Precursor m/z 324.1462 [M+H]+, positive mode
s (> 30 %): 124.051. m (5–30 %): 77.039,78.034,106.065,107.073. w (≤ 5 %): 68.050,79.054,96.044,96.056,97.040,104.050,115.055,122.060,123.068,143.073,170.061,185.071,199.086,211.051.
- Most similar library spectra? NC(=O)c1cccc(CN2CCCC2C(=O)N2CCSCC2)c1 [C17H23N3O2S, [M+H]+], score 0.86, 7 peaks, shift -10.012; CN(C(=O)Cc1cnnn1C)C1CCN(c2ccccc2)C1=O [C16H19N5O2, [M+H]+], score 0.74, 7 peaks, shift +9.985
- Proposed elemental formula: C17H17N5O2
- Fragment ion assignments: 124.051 C5H6N3O+, 107.073 C7H9N+, 106.065 C7H8N+, 79.054 C6H7+, 78.034 C5H4N+, 77.039 C6H5+
- How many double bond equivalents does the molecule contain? 12
- SMILES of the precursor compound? C(=O)(c1cnn(C)c1N)N(C)c1ccc(Oc2ccccn2)cc1
- Best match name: 5-amino-N,1-dimethyl-N-[4-(pyridin-2-yloxy)phenyl]-1H-pyrazole-4-carboxamide
- Instrument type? Bruker timsTOF Pro 2
- Collision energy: 60 eV
- Collision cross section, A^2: 177.2
